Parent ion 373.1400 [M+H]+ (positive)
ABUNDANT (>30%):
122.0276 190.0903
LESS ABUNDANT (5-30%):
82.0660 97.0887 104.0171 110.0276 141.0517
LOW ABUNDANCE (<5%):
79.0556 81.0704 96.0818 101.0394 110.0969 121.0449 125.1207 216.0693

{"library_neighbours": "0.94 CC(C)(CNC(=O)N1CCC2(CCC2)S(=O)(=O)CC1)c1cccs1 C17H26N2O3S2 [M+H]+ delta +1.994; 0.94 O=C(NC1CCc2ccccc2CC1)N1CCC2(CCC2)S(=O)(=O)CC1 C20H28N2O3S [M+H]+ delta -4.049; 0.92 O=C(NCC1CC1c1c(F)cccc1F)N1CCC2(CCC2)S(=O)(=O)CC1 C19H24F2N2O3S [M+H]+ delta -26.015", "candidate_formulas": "C17H22F2N2O3S (+2.2 ppm), C22H25ClOS (+3.4 ppm), C13H21N6O5P (+4.4 ppm), C14H23ClF6O2 (+9.8 ppm); 110 CHNOPSFCl formulas within 10 ppm", "formula": "C17H22F2N2O3S", "precursor_ion": "C17H23F2N2O3S+", "fragments": "190.0903 C8H16NO2S+; 122.0276 C3H8NO2S+; 104.0171 C3H6NOS+", "groups": "sulfone, urea, benzene ring, aryl fluoride", "smiles": "CC(NC(=O)N1CCC2(CCC2)S(=O)(=O)CC1)c1cccc(F)c1F", "name": "N-[1-(2,3-difluorophenyl)ethyl]-5,5-dioxo-5lambda6-thia-8-azaspiro[3.6]decane-8-carboxamide", "instrument": "Bruker timsTOF Pro 2", "collision_energy": "40 eV", "ccs": "178.0"}
